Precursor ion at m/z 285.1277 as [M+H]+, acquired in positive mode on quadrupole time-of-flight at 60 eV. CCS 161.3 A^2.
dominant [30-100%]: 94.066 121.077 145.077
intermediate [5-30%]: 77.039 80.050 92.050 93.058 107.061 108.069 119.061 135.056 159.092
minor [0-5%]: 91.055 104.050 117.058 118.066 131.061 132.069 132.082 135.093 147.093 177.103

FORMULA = C13H20N2O3S
GROUPS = amide; sulfone; aniline nitrogen; benzene ring
SMILES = CCCNc1ccccc1NC(=O)C(C)S(C)(=O)=O
NAME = 2-methanesulfonyl-N-[2-(propylamino)phenyl]propanamide
